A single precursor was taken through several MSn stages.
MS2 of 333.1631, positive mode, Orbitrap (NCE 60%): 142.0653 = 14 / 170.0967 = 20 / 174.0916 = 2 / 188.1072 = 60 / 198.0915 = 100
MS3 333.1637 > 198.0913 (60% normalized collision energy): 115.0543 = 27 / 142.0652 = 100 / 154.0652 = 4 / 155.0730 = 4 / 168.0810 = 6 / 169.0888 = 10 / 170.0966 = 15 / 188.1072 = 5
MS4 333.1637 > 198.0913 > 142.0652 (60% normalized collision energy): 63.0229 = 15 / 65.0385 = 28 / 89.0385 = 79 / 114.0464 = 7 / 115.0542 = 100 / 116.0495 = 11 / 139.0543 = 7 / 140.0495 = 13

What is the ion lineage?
C18H25N2O2S+ -(C5H13NOS)-> C13H12NO+ -(C3H4O)-> C10H8N+
Precursor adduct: [M+H]+. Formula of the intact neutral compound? C18H24N2O2S. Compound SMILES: CSCCC(CO)NC(=O)c1ccc2[nH]c3c(c2c1)CCCC3. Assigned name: EiM08-40300.
